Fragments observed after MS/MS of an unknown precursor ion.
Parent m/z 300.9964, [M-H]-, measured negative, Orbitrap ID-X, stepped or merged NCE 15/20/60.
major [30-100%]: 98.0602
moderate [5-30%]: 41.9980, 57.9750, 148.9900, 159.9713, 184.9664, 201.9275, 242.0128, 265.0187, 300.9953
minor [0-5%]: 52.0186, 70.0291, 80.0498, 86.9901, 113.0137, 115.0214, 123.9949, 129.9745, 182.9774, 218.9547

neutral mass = 302.0047
precursor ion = C12H11Cl2N2OS-
fragments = 159.9713 C6H4Cl2N-; 98.0602 C5H8NO-; 41.9980 CNO-
formula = C12H12Cl2N2OS
groups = amide, aniline nitrogen, benzene ring, aryl chloride
smiles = O=C(NC(=S)Nc1ccc(Cl)cc1Cl)C1CCC1
